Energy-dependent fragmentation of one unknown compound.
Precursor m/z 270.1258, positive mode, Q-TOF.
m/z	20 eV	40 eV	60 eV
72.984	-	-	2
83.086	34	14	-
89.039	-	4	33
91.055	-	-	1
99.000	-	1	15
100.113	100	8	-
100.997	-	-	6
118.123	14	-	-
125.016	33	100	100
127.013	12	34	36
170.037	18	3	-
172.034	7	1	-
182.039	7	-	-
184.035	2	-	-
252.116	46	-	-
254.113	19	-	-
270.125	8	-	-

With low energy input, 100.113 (C6H14N+) is the prominent product ion; with high energy input, 125.016 (C7H6Cl+) is.
{"adduct": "[M+H]+", "formula": "C14H20ClNO2", "smiles": "CC(C)CC(O)CNC(=O)Cc1ccccc1Cl", "name": "2-(2-chlorophenyl)-N-(2-hydroxy-4-methylpentyl)acetamide"}
